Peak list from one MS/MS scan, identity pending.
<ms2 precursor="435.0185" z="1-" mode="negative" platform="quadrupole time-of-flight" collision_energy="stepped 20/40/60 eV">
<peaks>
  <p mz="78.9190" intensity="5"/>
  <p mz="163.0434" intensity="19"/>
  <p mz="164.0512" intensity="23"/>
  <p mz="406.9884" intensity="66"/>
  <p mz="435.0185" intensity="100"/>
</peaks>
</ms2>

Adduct [M-H]- -> M = 435.0185 + 1.0073 = 436.0258 Da
The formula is C19H18BrFN2O2S (+0.3 ppm, RDBE 11).
Here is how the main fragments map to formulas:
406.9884 C17H13BrFN2O2S-, loss of ethylene (C2H4)
164.0512 C9H7FNO-, loss of C10H10BrNOS
163.0434 C9H6FNO-, loss of C10H11BrNOS
78.9190 Br-, loss of C19H17FN2O2S; bromide
Observed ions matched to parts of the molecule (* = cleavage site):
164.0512 *c1cc2c(cc1F)NC(=O)CC2
163.0434 *c1cc2c(cc1F)NC(=O)CC2
Correct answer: c1(C2(CNC(=O)c3cc4c(cc3F)NC(=O)CC4)CCC2)ccc(Br)s1 with formula C19H18BrFN2O2S
